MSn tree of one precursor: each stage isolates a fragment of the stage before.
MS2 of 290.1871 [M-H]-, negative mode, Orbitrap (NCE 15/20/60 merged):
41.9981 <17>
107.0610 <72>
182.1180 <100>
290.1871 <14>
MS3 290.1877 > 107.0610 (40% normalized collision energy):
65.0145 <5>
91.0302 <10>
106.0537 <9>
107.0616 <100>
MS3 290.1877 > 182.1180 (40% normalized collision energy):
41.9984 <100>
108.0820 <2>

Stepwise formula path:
C16H24N3O2- -(C10H17NO2)-> C6H7N2-
C16H24N3O2- -(C6H8N2)-> C10H16NO2-
formula: C16H25N3O2
smiles: Cc1cnccc1NC(=O)NC(C)(CO)C1CCCCC1
